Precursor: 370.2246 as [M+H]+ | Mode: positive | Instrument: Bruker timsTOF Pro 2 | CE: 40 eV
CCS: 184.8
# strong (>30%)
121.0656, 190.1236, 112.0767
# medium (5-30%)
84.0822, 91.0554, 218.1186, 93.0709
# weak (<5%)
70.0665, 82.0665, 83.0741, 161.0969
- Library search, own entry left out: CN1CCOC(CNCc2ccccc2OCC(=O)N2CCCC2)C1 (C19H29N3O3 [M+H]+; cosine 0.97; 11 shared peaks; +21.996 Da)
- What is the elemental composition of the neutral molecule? C20H27N5O2
- Which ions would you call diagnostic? 91.0554 = benzyl/tropylium, 70.0665 = pyrrolinium (proline/pyrrolidine immonium)
- Top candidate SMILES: Cc1nc2n(n1)CC(NCc1ccccc1OCC(=O)N1CCCC1)CC2
